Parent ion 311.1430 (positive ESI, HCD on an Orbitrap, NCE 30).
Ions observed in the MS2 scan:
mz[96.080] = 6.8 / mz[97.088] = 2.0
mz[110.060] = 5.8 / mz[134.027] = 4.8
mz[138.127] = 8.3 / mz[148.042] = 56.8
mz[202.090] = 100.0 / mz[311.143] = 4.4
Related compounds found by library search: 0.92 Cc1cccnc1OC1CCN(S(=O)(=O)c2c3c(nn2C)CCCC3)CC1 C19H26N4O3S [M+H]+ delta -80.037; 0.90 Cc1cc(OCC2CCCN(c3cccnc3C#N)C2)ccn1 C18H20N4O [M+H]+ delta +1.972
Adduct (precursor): [M+H]+
Q: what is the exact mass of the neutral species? 310.1351
Neutral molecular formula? C15H22N2O3S
If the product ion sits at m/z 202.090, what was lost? C6H7NO
Top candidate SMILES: O(CC1CCCN(S(=O)(=O)C2CC2)C1)c1cccc(C)n1
